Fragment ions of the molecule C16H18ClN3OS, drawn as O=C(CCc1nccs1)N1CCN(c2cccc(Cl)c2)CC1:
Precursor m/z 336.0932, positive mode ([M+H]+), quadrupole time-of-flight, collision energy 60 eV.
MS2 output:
112.022:999[C5H6NS+] 98.006:525[C4H4NS+] 140.017:277[C6H6NOS+] 154.041:25[C8H9ClN+]
